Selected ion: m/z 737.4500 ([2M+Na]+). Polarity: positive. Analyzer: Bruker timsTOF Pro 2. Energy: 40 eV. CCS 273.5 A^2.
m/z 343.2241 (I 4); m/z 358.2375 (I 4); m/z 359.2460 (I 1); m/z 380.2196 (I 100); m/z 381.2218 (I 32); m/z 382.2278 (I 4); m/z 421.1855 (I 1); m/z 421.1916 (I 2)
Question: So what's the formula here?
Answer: C22H31NO3
Question: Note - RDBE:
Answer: 8
